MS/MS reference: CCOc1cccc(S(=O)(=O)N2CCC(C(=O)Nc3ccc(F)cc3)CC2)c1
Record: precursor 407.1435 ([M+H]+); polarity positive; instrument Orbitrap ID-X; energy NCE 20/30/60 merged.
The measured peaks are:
#mz,Height
82.0649,163
91.0539,136
95.0488,139
139.0751,1000
185.0268,259
214.0534,727
268.1003,778
296.0952,504
